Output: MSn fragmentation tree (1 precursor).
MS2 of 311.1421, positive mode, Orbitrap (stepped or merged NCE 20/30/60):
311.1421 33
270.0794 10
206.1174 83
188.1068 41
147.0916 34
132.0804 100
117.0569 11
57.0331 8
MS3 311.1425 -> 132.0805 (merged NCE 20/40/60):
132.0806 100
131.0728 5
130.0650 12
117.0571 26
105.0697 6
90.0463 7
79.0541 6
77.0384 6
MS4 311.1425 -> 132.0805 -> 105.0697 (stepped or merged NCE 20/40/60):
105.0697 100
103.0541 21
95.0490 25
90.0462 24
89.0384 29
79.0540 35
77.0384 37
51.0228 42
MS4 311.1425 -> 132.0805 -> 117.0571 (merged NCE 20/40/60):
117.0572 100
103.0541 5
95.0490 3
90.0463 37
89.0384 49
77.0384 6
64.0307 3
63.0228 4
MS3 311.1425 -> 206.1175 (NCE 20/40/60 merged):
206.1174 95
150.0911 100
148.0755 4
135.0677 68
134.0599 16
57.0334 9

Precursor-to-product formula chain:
C15H23N2O3S+ -(C6H13NO3S)-> C9H10N+ -(CHN)-> C8H9+
C15H23N2O3S+ -(C6H13NO3S)-> C9H10N+ -(CH3)-> C8H7N+
adduct: [M+H]+
formula: C15H22N2O3S
smiles: S(=O)(=O)(NCCC)c1cc2c(cc1C)CCN2C(=O)CC
name: 5-METHYL-1-PROPANOYL-N-PROPYL-2,3-DIHYDRO-1H-INDOLE-6-SULFONAMIDE
